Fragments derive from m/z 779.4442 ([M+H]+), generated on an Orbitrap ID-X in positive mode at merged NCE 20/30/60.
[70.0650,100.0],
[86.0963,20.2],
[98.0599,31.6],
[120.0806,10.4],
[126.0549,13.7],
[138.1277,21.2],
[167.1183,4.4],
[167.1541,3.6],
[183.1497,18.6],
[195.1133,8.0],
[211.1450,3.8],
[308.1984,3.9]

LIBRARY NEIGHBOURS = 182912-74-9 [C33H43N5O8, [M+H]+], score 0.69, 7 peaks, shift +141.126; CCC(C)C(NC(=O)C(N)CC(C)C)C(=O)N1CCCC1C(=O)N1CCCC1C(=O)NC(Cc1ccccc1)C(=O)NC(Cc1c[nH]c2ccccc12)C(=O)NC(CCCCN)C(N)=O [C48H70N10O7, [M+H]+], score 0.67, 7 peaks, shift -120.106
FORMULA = C40H58N8O8
FRAGMENTS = 120.0806 C8H10N+; 86.0963 C5H12N+; 70.0650 C4H8N+
DIAGNOSTIC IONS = 120.0806 = phenylalanine immonium; 86.0963 = leucine/isoleucine immonium; 70.0650 = pyrrolinium (proline/pyrrolidine immonium)
CLASS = Organic acids and derivatives > Carboxylic acids and derivatives > Amino acids, peptides, and analogues
NP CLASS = Amino acids and Peptides > Oligopeptides > Cyclic peptides
SMILES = CCC(C)C1NC(=O)C2CCCN2C(=O)C2CCCN2C(=O)C2CCCN2C(=O)C(CC(C)C)NC(=O)CNC(=O)CNC(=O)C(Cc2ccccc2)NC1=O
NAME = Heterophyllin B
